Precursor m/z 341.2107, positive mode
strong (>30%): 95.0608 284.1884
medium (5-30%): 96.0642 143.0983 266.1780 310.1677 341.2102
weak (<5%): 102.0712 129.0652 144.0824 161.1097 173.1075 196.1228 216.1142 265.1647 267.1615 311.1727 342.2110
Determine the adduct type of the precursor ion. [M+H]+
Which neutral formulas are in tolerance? C15H25FN6O2 (+3.3 ppm), C19H29FO4 (-4.6 ppm), C10H26ClFN10 (+5.8 ppm), C20H27F3O (+5.9 ppm), C18H32N2S2 (+8.0 ppm); 33 CHNOPSFCl formulas within 10 ppm
Formula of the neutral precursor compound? C15H25FN6O2
Assign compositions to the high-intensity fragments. 310.1677 C14H21FN5O2+; 284.1884 C13H23FN5O+; 266.1780 C13H21FN5+; 216.1142 C9H15FN3O2+; 143.0983 C7H12FN2+; 102.0712 C5H9FN+; 95.0608 C5H7N2+
NEUTRAL_LOSSES: CH5N (methylamine) to 310.1677
Best-matching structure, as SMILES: CNC(=O)NCCC(=O)NCC1CC(F)CN1Cc1ccnn1C
MS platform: Bruker timsTOF Pro 2
Which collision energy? stepped 20/40/60 eV
CCS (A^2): 176.2
